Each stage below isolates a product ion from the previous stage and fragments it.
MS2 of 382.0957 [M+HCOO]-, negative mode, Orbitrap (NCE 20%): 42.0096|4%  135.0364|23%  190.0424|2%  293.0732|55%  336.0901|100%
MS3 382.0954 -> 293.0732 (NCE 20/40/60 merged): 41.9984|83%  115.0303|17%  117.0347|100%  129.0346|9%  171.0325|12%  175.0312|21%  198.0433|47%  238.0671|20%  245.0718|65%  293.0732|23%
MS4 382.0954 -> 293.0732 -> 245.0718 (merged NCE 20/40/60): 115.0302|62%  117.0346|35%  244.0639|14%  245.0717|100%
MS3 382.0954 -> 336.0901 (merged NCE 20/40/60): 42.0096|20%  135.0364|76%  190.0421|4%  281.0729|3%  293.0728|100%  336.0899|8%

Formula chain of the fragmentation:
C18H13FN5O4- -(CH2O2)-> C17H11FN5O2-
{"formula": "C17H12FN5O2", "smiles": "O=C(NCc1nnnn1-c1ccc(F)cc1)c1cc2ccccc2o1"}
